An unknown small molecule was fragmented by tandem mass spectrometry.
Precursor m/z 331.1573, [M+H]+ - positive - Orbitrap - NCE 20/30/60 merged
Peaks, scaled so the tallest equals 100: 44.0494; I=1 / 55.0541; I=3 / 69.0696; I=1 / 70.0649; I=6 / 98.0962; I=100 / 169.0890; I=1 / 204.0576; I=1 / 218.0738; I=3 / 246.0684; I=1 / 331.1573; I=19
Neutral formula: C19H23ClN2O
Molecular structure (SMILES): c1cc(-n2c(C)cc(C(=O)CN3CCCCC3)c2C)ccc1Cl
